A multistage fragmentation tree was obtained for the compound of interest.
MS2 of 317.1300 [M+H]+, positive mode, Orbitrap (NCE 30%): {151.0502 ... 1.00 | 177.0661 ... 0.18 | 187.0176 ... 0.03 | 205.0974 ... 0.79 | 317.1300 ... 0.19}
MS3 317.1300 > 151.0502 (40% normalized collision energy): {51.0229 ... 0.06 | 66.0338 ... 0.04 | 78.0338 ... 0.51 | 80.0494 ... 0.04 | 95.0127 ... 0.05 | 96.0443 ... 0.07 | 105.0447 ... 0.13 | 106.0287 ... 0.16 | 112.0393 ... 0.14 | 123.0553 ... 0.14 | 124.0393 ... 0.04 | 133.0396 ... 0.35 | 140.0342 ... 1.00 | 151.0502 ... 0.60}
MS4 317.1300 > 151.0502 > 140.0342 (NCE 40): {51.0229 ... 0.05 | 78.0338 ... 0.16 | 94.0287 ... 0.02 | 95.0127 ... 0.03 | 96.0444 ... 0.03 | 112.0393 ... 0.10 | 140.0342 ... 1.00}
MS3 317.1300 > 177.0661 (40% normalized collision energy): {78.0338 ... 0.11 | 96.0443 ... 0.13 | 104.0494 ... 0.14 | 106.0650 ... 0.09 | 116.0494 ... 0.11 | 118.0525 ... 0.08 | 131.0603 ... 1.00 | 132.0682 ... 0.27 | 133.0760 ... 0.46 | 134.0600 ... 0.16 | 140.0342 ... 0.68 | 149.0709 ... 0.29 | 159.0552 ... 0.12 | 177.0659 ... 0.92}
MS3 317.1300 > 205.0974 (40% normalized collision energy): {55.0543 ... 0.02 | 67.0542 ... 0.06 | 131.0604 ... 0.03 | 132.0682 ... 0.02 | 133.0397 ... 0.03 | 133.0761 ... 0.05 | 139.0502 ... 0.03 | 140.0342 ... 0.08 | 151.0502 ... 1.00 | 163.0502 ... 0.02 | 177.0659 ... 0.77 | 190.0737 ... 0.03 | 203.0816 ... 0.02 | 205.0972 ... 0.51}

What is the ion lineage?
C17H18FN2O3+ -(C10H11FO)-> C7H7N2O2+
C17H18FN2O3+ -(C8H9FO)-> C9H9N2O2+
C17H18FN2O3+ -(C6H5FO)-> C11H13N2O2+
FORMULA	C17H17FN2O3
SMILES	C1CC(Oc2ccc(F)cc2)CCN1c1ccc(C(=O)O)cn1
NAME	6-[4-(4-fluorophenoxy)piperidin-1-yl]pyridine-3-carboxylic acid
